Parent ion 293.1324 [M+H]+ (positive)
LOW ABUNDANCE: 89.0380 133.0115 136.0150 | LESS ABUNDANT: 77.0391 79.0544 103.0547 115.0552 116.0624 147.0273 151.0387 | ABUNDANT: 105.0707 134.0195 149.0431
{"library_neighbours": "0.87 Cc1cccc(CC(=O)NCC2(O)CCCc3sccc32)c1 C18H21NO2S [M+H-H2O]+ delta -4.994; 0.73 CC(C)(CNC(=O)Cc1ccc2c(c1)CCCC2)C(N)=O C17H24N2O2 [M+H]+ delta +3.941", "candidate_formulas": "C15H20N2O2S (+2.0 ppm), C12H18F6O (-3.6 ppm), C9H20ClF3N4O (-9.1 ppm); 29 CHNOPSFCl formulas within 10 ppm", "formula": "C15H20N2O2S", "fragments": "149.0431 C9H9S+, 147.0273 C9H7S+, 134.0195 C8H6S+, 116.0624 C9H8+, 115.0552 C9H7+, 105.0707 C8H9+, 103.0547 C8H7+, 77.0391 C6H5+", "name": "2-[(6-methyl-2,3-dihydro-1-benzothiophen-2-yl)formamido]-N-(propan-2-yl)acetamide", "smiles": "Cc1ccc2c(c1)SC(C(=O)NCC(=O)NC(C)C)C2", "instrument": "Bruker timsTOF Pro 2", "collision_energy": "60 eV", "ccs": "172.1"}
